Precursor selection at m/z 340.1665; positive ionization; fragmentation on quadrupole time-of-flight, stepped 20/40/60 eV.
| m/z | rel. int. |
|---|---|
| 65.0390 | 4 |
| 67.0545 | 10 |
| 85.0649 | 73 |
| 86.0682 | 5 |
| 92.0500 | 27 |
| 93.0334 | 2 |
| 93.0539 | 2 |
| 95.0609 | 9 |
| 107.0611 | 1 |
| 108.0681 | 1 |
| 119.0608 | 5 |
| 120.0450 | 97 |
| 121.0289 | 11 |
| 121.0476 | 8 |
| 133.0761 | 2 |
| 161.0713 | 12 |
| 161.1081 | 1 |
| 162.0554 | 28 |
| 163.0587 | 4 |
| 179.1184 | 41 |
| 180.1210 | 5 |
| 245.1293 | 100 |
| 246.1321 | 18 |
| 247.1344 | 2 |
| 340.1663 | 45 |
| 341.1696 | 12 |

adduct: [M+H]+
formula: C19H21N3O3
smiles: CC(=O)Nc1ccc(C(=O)N(CC2CCCO2)c2ccncc2)cc1
